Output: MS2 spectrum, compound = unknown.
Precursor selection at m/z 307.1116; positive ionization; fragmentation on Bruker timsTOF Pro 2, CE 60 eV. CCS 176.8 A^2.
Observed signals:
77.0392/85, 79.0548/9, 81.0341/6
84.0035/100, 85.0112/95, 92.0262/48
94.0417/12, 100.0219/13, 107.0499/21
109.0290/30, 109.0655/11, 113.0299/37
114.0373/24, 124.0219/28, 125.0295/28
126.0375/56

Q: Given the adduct [M+H]+, what is the neutral mass? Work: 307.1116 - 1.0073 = 306.1043 Da.
My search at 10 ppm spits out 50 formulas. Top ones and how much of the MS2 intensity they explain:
C15H18N2O3S +1.7 ppm, 100%
C12H19FN2O4S -2.1 ppm, 100%
C10H19ClN6OS +4.5 ppm, 100%
C9H19N6O2PS +5.0 ppm, 100%
C8H15FN8O2S +6.7 ppm, 100%
Result: C15H18N2O3S (+1.7 ppm, RDBE 8). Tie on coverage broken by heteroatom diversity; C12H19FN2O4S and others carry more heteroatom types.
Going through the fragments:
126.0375 C6H8NS+, loss of C9H11NO3
113.0299 C5H7NS+, loss of C10H12NO3
109.0290 C6H5O2+, loss of C9H14N2OS
92.0262 C6H4O+, loss of C9H15N2O2S
77.0392 C6H5+, loss of C9H14N2O3S; phenyl
Fragmentation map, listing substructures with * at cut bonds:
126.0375 *CCc1csc(C)n1
113.0299 *Cc1csc(C)n1
109.0290 *Oc1ccc(O*)cc1
77.0392 *c1ccc(*)cc1
These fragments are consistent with 2-(4-methoxyphenoxy)-N-[2-(2-methyl-1,3-thiazol-4-yl)ethyl]acetamide, C15H18N2O3S (Cc1nc(CCNC(=O)COc2ccc(OC)cc2)cs1).
